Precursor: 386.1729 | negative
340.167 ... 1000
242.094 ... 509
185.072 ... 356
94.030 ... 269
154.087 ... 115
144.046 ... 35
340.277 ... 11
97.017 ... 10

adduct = [M+HCOO]-
formula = C19H23N3O3
smiles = CC(C)(C)CC(=O)NCC(=O)Nc1cccc(Oc2ccncc2)c1
instrument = Bruker timsTOF Pro 2
collision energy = 20/40/60 eV combined
ccs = 200.1
